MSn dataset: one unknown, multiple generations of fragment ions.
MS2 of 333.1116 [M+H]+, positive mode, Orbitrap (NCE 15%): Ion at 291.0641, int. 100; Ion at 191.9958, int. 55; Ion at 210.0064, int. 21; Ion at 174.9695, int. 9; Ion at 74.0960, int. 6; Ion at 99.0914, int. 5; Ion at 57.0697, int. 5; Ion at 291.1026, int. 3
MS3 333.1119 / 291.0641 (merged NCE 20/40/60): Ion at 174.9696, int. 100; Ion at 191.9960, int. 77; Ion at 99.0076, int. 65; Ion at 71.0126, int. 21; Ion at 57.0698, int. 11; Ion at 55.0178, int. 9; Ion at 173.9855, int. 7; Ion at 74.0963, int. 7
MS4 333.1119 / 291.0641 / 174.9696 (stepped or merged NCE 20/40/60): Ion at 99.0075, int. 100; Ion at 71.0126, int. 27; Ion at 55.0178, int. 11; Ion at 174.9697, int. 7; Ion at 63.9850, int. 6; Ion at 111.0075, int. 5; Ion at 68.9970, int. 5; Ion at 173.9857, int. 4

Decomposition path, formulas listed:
C13H21N2O6S+, minus C3H6 gives C10H15N2O6S+, minus C5H12N2O gives C5H3O5S+
Elemental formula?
C13H20N2O6S
Connectivity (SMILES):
N(CCCC)C(=O)NS(=O)(=O)c1ccc(C(=O)OC(C)C)o1
